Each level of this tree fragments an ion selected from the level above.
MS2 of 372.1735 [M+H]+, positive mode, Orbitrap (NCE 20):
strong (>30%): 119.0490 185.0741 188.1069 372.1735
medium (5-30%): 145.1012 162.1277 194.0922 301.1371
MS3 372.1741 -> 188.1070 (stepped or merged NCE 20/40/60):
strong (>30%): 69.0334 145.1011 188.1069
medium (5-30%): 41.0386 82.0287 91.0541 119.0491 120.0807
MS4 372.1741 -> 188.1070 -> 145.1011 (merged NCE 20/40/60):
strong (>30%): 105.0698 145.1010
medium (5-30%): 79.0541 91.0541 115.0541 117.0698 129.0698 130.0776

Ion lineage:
C20H26N3O2S+ -(C8H12N2OS)-> C12H14NO+ -(CHNO)-> C11H13+
formula	C20H25N3O2S
smiles	CCNC(=O)c1cc(NC(=O)N2CCCC2c2cccc(C)c2)c(C)s1
